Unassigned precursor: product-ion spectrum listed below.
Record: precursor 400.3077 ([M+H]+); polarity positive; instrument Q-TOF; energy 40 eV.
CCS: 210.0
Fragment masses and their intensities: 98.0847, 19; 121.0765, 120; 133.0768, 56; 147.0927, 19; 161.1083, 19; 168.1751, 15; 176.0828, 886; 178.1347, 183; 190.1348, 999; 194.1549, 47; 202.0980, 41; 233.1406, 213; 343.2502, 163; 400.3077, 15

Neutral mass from [M+H]+: 400.3077 - 1.0073 = 399.3004 Da.
At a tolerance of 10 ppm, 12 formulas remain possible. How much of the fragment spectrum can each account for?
C23H37N5O +1.5 ppm, 100%
C23H45NS2 +2.7 ppm, 14%
C18H37F4N5 +4.8 ppm, 16%
C22H41NO5 +4.9 ppm, 16%
Looks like C23H37N5O is the answer: fragments fit, +1.5 ppm, RDBE 8.
What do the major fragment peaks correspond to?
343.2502 C20H31N4O+, loss of C3H7N
233.1406 C12H17N4O+, loss of C11H21N
190.1348 C11H16N3+, loss of C12H22N2O
178.1347 C10H16N3+, loss of C13H22N2O
176.0828 C9H10N3O+, loss of C14H28N2
133.0768 C8H9N2+, loss of C15H29N3O
121.0765 C7H9N2+, loss of C16H29N3O
Substructures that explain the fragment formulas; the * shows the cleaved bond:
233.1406 *C(=O)NCc1ccc(N2CCN(C)CC2)nc1
190.1348 *Cc1ccc(N2CCN(C)CC2)nc1
178.1347 *c1ccc(N2CCN(C)CC2)nc1
The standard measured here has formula C23H37N5O and structure CN1CCN(c2ccc(CNC(=O)N3CCCC4(CCCCC4)CC3)cn2)CC1.
